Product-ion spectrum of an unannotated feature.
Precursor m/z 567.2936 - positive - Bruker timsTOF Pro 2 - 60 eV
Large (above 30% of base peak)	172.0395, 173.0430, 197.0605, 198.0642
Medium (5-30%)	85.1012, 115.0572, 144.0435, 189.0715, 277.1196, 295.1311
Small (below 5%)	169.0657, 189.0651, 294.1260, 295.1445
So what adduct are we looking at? [2M+Na]+
Mass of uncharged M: 272.1525
Which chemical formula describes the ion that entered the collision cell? C32H40N4NaO4+
What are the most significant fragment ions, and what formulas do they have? 189.0651 C10H9N2O2+, 172.0395 C10H6NO2+, 144.0435 C9H6NO+, 85.1012 C6H13+
Formula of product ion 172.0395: C10H6NO2+
Based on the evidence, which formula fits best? C16H20N2O2
DBE: 8
What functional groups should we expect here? amide; benzene ring; pyridine
Canonical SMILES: CCC(C)(CC)NC(=O)c1cc2ccccc2c(=O)[nH]1
